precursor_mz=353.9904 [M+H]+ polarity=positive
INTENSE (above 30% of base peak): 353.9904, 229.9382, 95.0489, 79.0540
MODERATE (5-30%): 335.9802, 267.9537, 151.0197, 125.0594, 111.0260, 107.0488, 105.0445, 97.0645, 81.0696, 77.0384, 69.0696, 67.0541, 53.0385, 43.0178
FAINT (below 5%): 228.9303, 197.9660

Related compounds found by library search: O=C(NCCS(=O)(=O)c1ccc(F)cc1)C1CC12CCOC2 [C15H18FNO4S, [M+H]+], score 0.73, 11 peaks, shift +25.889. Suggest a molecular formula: C13H12BrN3O2S. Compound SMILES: O=C1OC(CSc2nc3ncc(Br)cc3[nH]2)CC12CC2. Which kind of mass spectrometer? Orbitrap ID-X. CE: merged NCE 20/45/60.
